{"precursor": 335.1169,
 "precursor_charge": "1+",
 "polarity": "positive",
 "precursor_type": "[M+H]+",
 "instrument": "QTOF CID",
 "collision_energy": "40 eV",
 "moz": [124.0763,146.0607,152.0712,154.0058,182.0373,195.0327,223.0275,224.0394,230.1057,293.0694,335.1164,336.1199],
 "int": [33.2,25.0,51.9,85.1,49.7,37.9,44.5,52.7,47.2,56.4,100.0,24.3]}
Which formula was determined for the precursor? C17H20ClN2O3+. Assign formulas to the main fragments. 293.0694 C14H14ClN2O3+; 230.1057 C13H14N2O2+; 223.0275 C10H8ClN2O2+; 182.0373 C9H9ClNO+; 154.0058 C7H5ClNO+; 152.0712 C8H10NO2+; 146.0607 C9H8NO+; 124.0763 C7H10NO+. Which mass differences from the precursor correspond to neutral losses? C3H6 (propene) to 293.0694. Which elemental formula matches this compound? C17H19ClN2O3. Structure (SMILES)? Cc1nc(C(C)C)oc1C(=O)N1CC(C)Oc2c(Cl)cccc21.
